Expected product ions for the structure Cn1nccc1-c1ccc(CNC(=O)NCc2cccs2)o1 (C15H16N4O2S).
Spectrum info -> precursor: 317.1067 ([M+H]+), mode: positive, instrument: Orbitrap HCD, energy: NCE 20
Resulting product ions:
Tall (> 30 %): 317.107 161.071
Medium (5–30 %): 204.077 149.071
